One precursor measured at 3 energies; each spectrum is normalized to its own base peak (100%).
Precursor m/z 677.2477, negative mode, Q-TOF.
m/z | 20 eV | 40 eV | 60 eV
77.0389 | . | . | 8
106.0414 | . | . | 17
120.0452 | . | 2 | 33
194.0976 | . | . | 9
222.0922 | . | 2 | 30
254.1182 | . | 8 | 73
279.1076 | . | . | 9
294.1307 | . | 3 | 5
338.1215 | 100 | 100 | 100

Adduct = [2M-H]-
Fragments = 338.1215 C17H18F2NO4-; 254.1182 C16H16NO2-; 222.0922 C15H12NO-; 120.0452 C7H6NO-; 106.0414 C7H6O-
Formula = C17H19F2NO4
Smiles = c1cc(CCNC(=O)C2CC3(C2)CC3(F)F)c(OC)cc1C(=O)O
